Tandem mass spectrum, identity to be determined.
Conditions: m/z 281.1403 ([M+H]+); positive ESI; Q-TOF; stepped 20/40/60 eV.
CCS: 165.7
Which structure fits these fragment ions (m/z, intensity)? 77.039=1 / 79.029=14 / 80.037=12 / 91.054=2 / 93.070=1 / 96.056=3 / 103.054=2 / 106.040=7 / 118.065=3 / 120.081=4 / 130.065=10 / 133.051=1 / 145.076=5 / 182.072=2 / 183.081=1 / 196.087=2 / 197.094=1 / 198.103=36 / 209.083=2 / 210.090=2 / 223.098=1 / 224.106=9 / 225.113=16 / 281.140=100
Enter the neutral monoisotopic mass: 280.1324
Identify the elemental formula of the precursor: C16H17N4O+
Fragmentation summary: 225.113 C13H13N4+
m/z 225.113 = C13H13N4+
Precursor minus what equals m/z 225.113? C3H4O
Suggest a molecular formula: C16H16N4O
Double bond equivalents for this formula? 11
Functional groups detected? amide, benzene ring, imidazole, pyrimidine
Any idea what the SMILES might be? CCC(=O)Nc1c(-c2ccc(C)cc2)nc2ncccn12
